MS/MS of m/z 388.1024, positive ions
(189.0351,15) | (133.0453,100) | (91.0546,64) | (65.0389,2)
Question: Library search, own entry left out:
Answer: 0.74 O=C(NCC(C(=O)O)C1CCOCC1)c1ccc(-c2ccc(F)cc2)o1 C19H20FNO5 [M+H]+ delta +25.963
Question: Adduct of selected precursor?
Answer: [M+H]+
Question: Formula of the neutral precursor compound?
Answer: C20H18FNO4S
Question: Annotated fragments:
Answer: 189.0351 C11H6FO2+; 133.0453 C9H6F+; 91.0546 C7H7+
Question: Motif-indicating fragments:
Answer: 91.0546 = benzyl/tropylium
Question: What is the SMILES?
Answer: O=C(NCCS(=O)(=O)Cc1ccccc1)c1ccc(-c2ccccc2F)o1
Question: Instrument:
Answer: Bruker timsTOF Pro 2
Question: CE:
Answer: 60 eV
Question: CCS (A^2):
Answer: 191.2
